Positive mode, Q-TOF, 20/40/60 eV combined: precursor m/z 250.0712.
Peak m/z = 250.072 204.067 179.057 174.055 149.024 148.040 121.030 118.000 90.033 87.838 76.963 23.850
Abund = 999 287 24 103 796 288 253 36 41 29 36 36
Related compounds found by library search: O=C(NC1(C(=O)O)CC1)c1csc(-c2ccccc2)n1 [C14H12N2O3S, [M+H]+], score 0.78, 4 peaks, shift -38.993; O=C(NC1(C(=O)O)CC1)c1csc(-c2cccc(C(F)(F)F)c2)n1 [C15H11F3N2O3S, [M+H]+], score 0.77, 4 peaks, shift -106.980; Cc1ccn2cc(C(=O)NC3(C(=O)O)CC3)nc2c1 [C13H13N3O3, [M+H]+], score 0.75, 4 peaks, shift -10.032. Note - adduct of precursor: [M+H-CH3OH]+. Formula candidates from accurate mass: C13H15NO6 (+0.7 ppm), C9H12ClN9 (-1.0 ppm), C7H16FN7S2 (+3.1 ppm), C14H11N5O2 (-4.0 ppm); 23 CHNOPSFCl formulas within 10 ppm. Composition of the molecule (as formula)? C13H15NO6. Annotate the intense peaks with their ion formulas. 204.067 C11H10NO3+; 174.055 C10H8NO2+; 149.024 C8H5O3+; 148.040 C8H6NO2+; 121.030 C7H5O2+; 90.033 C6H4N+. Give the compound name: 2-[(1,3-dioxaindan-5-yl)formamido]-4-methoxybutanoic acid. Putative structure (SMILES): COCCC(NC(=O)c1ccc2c(c1)OCO2)C(=O)O.
